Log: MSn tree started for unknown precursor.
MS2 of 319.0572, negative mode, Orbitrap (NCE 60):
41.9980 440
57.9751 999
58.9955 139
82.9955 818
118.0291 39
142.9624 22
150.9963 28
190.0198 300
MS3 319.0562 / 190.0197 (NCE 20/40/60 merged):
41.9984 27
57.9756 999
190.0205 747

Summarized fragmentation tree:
C15H15N2O2S2-, minus C6H9OS gives C9H6N2OS-
ADDUCT: [M-H]-
FORMULA: C15H16N2O2S2
SMILES: O=C(NC(=S)N(CCO)Cc1ccccc1)c1cccs1
